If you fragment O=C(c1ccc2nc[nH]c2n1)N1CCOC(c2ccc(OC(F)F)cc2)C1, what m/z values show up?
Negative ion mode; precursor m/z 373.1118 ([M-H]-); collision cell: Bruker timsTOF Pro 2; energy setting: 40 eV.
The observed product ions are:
mass/charge = 118.0406, 373.1119, 117.0327, 162.0310, 187.0619, 201.0782, 172.0391, 185.0432, 183.0675, 205.0735, 132.0564
Int. = 100, 19, 14, 11, 10, 10, 5, 4, 3, 2, 2
Collision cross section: 184.9
